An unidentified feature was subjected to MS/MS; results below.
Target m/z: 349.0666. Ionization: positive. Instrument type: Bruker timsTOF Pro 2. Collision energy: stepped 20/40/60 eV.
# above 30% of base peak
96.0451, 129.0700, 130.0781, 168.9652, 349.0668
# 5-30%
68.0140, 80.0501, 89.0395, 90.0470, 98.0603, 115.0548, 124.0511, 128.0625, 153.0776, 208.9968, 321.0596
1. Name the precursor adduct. [M+H]+
2. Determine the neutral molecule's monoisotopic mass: 348.0586
3. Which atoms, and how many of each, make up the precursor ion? C15H18BrN4O+
4. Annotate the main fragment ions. 168.9652 C7H6Br+, 153.0776 C6H9N4O+, 130.0781 C10H10+, 129.0700 C10H9+, 96.0451 C5H6NO+
5. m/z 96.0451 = C5H6NO+
6. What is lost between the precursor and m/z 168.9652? C8H12N4O
7. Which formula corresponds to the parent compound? C15H17BrN4O
8. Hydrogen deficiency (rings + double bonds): 9
9. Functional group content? amide; benzene ring; aryl bromide
10. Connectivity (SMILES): CCn1cc(C(=O)N2CC(Cc3ccccc3Br)C2)nn1
